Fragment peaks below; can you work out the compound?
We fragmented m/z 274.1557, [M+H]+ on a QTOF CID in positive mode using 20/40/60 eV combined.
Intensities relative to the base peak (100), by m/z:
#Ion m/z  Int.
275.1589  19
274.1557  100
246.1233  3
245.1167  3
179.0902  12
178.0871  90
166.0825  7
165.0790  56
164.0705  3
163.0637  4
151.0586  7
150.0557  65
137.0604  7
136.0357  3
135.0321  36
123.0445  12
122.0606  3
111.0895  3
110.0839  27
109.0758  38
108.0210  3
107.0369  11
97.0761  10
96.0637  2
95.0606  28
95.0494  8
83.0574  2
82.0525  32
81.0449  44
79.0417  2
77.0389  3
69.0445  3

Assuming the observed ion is [M+H]+, M is 274.1557 - 1.0073 = 273.1484 Da.
13 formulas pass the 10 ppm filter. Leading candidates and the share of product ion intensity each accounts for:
C8H19N9S 0.0 ppm, 84%
C15H19N3O2 +2.6 ppm, 90%
C10H20ClN7 +5.7 ppm, 66%
C12H23N3O2S -9.8 ppm, 57%
Looks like C15H19N3O2 is the answer: fragments fit, +2.6 ppm, RDBE 8.
Given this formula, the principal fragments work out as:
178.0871 C10H12NO2+, loss of C5H8N2
165.0790 C9H11NO2+, loss of C6H9N2
150.0557 C8H8NO2+, loss of C7H12N2
109.0758 C6H9N2+, loss of C9H11NO2
81.0449 C4H5N2+, loss of C11H15NO2
Annotation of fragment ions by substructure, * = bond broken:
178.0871 *CN1CCOc2ccc(OC)cc21
165.0790 *N1CCOc2ccc(OC)cc21
150.0557 *Oc1ccc2c(c1)N(*)CCO2
109.0758 *Cc1ccnn1CC
The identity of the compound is c1c(OC)ccc2c1N(Cc1ccnn1CC)CCO2, formula C15H19N3O2.
